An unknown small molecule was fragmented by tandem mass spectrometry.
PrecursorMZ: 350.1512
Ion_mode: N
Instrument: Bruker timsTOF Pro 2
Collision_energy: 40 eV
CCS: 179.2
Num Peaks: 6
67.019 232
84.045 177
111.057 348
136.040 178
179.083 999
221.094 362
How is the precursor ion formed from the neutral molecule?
[M-H]-
Can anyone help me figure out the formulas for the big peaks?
221.094 C11H13N2O3-; 179.083 C9H11N2O2-; 136.040 C7H6NO2-; 111.057 C5H7N2O-; 84.045 C4H6NO-; 67.019 C4H3O-
Identify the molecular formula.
C20H21N3O3
From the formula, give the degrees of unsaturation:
12
Report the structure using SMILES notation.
O=C(CCc1c[nH]c2ccccc12)N1CCN(C(=O)c2ccco2)CC1
